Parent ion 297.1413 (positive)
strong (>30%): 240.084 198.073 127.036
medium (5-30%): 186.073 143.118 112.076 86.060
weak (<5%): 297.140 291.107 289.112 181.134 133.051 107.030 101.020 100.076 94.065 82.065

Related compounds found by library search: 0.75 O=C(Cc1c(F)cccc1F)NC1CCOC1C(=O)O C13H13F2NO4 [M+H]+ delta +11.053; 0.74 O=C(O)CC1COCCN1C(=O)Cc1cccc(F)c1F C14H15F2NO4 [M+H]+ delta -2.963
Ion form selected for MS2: [M+H]+
Monoisotopic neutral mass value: 296.1336
Formula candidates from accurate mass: C15H18F2N2O2 (+1.3 ppm), C12H19F3N2O3 (-2.5 ppm), C10H18F6N2O (+5.7 ppm), C10H21FN4O3S (+7.4 ppm), C9H21ClN6O3 (-7.9 ppm); 25 CHNOPSFCl formulas within 10 ppm
Molecular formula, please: C15H18F2N2O2
Fragmentation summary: 240.084 C12H12F2NO2+; 198.073 C10H10F2NO+; 186.073 C9H10F2NO+; 127.036 C7H5F2+; 86.060 C4H8NO+
Structural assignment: CN(CCC(=O)NC1CC1)C(=O)Cc1cccc(F)c1F
Which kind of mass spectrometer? Bruker timsTOF Pro 2
Energy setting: stepped 20/40/60 eV
Collision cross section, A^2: 165.1
